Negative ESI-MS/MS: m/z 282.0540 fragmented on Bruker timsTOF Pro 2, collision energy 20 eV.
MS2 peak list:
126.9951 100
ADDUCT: [M-H]-
FORMULA: C13H14ClNO4
FRAGMENTS: 126.9951 C6H4ClO-
GROUPS: carboxylic acid; amide; benzene ring; pyrrolidine; aryl chloride
SMILES: C(Oc1ccccc1Cl)C(=O)N1CCCC1C(=O)O
